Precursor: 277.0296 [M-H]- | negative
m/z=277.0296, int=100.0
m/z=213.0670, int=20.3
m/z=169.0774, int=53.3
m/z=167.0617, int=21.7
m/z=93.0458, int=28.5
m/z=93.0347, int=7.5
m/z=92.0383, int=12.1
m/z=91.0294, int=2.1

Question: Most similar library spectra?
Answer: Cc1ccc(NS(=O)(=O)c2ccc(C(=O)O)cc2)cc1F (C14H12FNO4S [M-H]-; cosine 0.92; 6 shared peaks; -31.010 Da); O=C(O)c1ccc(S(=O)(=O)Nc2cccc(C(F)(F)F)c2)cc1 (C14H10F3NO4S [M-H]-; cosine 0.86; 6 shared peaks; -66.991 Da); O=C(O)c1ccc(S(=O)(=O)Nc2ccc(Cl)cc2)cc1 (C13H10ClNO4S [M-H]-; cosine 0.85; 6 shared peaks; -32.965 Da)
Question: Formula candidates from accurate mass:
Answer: C20H6O2 (+0.3 ppm), C12H10N2O4S (+2.7 ppm), C10H12FO6P (+4.8 ppm), C10H7FN6OS (-6.2 ppm), C9H14N2O4S2 (-9.4 ppm); 56 CHNOPSFCl formulas within 10 ppm
Question: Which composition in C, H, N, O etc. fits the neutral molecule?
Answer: C12H10N2O4S
Question: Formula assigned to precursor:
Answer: C12H9N2O4S-
Question: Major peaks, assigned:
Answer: 93.0458 C5H5N2-, 93.0347 C6H5O-, 92.0383 C5H4N2-
Question: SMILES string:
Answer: O=C(O)c1ccc(S(=O)(=O)Nc2ccncc2)cc1
Question: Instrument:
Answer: Bruker timsTOF Pro 2
Question: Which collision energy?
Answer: 20/40/60 eV combined
Question: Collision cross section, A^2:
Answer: 158.8
